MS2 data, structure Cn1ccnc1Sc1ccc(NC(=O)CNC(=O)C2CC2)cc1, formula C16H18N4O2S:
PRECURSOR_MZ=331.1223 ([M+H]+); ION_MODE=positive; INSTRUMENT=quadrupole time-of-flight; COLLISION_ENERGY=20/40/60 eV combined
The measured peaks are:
m/z 69.0342 <7> (C4H5O+) / 71.9909 <12> / 83.0611 <3> (C4H7N2+) / 93.0578 <18> (C6H7N+) / 98.0605 <5> (C5H8NO+) / 113.0172 <28> (C4H5N2S+) / 126.0554 <2> (C6H8NO2+) / 206.0750 <62> (C10H12N3S+) / 216.0596 <2> (C11H10N3S+) / 218.0753 <3> (C11H12N3S+) / 263.0967 <38> (C12H15N4OS+) / 331.1228 <100> (C16H19N4O2S+)
CCS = 181.9
